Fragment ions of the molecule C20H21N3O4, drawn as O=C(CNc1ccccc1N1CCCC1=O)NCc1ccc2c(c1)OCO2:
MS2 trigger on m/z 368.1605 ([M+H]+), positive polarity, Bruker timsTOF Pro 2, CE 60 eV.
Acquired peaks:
>30%	135.045 [C8H7O2+]
5-30%	77.039 [C6H5+] 79.054 [C6H7+] 105.034 [C7H5O+] 119.061 [C7H7N2+] 159.092 [C10H11N2+] 171.092 [C11H11N2+] 216.113 [C12H14N3O+]
<5%	120.069 [C7H8N2+] 131.061 [C8H7N2+] 133.077 [C8H9N2+] 144.068 [C9H8N2+] 145.076 [C9H9N2+]
Ion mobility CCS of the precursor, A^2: 190.8
